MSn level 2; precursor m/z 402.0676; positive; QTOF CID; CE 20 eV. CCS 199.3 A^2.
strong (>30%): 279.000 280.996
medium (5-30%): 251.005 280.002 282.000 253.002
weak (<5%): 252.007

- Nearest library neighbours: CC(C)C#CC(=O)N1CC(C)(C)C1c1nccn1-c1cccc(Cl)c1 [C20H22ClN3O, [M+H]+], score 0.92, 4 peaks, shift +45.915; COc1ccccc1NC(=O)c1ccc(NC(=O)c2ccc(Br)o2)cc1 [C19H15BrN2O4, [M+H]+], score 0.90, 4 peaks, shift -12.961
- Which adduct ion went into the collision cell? [M+H]+
- What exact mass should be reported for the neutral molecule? 401.0601
- Which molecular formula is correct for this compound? C19H16ClN3O3S
- Major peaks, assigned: 279.000 C12H8ClN2O2S+, 251.005 C11H8ClN2OS+
- Proposed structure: COc1cccc(NC(=O)CSc2nccn(-c3cccc(Cl)c3)c2=O)c1
